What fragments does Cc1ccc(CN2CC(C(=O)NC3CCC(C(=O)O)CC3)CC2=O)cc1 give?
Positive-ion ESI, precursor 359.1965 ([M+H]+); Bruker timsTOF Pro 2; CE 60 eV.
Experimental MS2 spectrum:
TALL (>30%): m/z 105.071
MEDIUM (5-30%): m/z 77.039, 79.055, 103.055
CCS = 195.1
